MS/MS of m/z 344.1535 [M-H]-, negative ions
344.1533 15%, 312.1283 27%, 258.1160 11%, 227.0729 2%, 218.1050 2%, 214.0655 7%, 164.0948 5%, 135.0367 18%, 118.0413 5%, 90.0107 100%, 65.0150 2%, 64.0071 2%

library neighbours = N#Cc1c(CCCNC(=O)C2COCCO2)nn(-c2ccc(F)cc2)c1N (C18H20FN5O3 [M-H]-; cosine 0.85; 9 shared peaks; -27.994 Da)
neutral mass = 345.1601
candidate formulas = C17H20FN5O2 (+2.0 ppm), C14H24ClF4N3 (+3.7 ppm), C13H29Cl2N3O3 (+6.3 ppm); 50 CHNOPSFCl formulas within 10 ppm
formula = C17H20FN5O2
precursor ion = C17H19FN5O2-
neutral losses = CH4O (methanol) to 312.1283
name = N-{3-[5-amino-4-cyano-1-(4-fluorophenyl)-1H-pyrazol-3-yl]propyl}-3-methoxypropanamide
smiles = COCCC(=O)NCCCc1nn(-c2ccc(F)cc2)c(N)c1C#N
instrument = Bruker timsTOF Pro 2
collision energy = 40 eV
ccs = 178.0
